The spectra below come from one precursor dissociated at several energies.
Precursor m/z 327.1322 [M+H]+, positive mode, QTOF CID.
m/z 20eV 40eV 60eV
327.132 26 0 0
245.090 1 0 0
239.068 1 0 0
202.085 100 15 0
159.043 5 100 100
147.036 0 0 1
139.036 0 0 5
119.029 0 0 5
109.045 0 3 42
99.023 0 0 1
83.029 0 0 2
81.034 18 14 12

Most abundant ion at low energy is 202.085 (C10H11F3N+); at high energy it is 159.043 (C8H6F3+).
- Peak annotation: 202.085 C10H11F3N+; 159.043 C8H6F3+; 109.045 C7H6F+; 81.034 C5H5O+
- Molecular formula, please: C16H17F3N2O2
- Which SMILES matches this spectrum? CN(CC(=O)NCc1ccco1)Cc1ccc(C(F)(F)F)cc1
